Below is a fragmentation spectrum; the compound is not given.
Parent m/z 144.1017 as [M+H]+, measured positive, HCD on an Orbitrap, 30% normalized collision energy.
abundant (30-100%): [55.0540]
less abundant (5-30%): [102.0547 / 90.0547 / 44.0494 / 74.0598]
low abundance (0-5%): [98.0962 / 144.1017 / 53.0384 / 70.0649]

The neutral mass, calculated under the [M+H]+ assumption, is 144.1017 - 1.0073 = 143.0944 Da.
Only C7H13NO2 satisfies the 5 ppm criterion, deviating by -1.4 ppm (RDBE 2).
Candidate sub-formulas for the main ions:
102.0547 C4H8NO2+, loss of C3H6
98.0962 C6H12N+, loss of formic acid (or H2O + CO) (CH2O2)
90.0547 C3H8NO2+, loss of C4H6
74.0598 C3H8NO+, loss of C4H6O
55.0540 C4H7+, loss of C3H7NO2
44.0494 C2H6N+, loss of C5H8O2
These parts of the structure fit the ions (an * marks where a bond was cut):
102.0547 *C(*)N(C)CC(=O)O
98.0962 *CN(C)C1CCC1
90.0547 *N(C)CC(=O)O
74.0598 *C(=O)CN(*)C
The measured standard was 2-[cyclobutyl(methyl)amino]acetic acid (C7H13NO2), SMILES CN(CC(=O)O)C1CCC1.
